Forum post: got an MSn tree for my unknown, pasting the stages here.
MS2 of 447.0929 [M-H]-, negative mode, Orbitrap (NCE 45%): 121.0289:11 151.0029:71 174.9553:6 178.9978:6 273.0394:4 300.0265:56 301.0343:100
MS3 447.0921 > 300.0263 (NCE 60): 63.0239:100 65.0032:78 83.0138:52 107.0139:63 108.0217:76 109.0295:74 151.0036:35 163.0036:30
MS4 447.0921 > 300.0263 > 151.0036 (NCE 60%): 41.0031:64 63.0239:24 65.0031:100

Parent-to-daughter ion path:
C21H19O11- -(C6H11O4)-> C15H8O7-
What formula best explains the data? C21H20O11
Canonical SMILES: c1(O)ccc(-c2oc3cc(OC4OC(C)C(O)C(O)C4O)cc(O)c3c(=O)c2O)cc1O
Proper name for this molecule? Vincetoxicoside B
